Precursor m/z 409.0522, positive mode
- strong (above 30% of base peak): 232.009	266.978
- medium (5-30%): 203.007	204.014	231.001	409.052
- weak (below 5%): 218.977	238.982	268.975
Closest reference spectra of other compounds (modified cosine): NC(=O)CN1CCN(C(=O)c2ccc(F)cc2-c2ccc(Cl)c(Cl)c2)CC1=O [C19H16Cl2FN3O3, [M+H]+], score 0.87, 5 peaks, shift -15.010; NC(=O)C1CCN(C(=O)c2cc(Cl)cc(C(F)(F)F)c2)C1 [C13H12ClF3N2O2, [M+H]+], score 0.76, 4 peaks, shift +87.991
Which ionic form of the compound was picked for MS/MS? [M+H]+
MolecularFormula: C19H15Cl2FN2O3
What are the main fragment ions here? 266.978 C13H6Cl2FO+; 231.001 C13H5ClFO+; 204.014 C12H6ClF+; 203.007 C12H5ClF+
Structure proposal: Clc1ccc(-c2cc(F)ccc2C(=O)NCCN2C(=O)CCC2=O)cc1Cl
Instrument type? Bruker timsTOF Pro 2
CE: 20/40/60 eV combined
Collision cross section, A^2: 192.0
